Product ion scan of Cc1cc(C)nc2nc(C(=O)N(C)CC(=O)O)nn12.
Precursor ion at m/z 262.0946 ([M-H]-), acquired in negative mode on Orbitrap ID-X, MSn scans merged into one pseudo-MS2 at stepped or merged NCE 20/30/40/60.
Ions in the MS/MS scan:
41.014 4
64.019 2
66.010 68
105.046 10
147.067 100 C7H7N4-
218.105 11 C10H12N5O-
262.094 3 C11H12N5O3-
